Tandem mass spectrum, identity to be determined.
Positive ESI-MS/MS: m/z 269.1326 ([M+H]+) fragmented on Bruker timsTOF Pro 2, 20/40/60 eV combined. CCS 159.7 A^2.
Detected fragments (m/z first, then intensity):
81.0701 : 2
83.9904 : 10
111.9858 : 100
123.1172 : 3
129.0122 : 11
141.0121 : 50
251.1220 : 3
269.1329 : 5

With [M+H]+ as the ion type, we get M = 269.1326 - 1.0073 = 268.1253.
19 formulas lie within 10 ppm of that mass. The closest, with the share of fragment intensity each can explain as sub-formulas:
C13H20N2O2S +2.9 ppm, 100%
C12H22ClFO3 +4.4 ppm, 36%
C8H21ClN6S +6.1 ppm, 63%
m/z 123.1172 fits C13H20N2O2S (as C9H15+) and rules out C8H21ClN6S.
C13H20N2O2S is favoured by the fragmentation data (+2.9 ppm; RDBE 5).
Subformula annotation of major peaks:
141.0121 C5H5N2OS+, loss of C8H16O
129.0122 C4H5N2OS+, loss of C9H16O
123.1172 C9H15+, loss of C4H6N2O2S
111.9858 C4H2NOS+, loss of C9H19NO
83.9904 C3H2NS+, loss of C10H19NO2
Cleaved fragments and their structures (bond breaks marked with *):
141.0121 *CNC(=O)c1cscn1
129.0122 *NC(=O)c1cscn1
111.9858 *C(=O)c1cscn1
83.9904 *c1cscn1
The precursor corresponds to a C13H20N2O2S species with structure CC(C)(C)C1OCCC1CNC(=O)c1cscn1.
